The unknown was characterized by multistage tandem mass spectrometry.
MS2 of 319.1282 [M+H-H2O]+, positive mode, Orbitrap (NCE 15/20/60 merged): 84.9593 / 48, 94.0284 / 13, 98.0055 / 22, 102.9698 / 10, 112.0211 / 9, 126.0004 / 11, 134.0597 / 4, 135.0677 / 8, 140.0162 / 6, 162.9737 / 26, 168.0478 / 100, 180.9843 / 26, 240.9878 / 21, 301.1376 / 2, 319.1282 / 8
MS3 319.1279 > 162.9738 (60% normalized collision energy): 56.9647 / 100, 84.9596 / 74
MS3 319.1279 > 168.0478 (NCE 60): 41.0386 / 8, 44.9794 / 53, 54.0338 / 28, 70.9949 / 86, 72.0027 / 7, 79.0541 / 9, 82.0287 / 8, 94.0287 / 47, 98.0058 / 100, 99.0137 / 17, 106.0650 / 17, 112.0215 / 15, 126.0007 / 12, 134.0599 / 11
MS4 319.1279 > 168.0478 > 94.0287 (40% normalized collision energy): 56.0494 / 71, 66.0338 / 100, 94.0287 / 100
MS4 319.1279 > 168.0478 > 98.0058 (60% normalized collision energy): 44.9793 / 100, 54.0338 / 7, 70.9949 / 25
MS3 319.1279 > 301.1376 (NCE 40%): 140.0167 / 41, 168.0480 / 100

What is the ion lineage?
C17H20FN2OS+ -(C9H10FN)-> C8H10NOS+ -(C4H6O)-> C4H4NS+
Question: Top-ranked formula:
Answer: C17H21FN2O2S
Question: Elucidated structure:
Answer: CC(O)(CNCc1cnc(C2CCCO2)s1)c1ccc(F)cc1
